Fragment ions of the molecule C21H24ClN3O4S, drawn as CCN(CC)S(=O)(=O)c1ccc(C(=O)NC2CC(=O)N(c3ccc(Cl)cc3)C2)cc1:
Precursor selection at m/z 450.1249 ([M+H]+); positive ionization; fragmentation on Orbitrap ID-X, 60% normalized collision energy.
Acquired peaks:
194.037 (1.00) | 166.042 (0.19) | 159.068 (0.05) | 138.010 (0.14) | 131.073 (0.13) | 130.065 (0.09) | 105.034 (0.02)
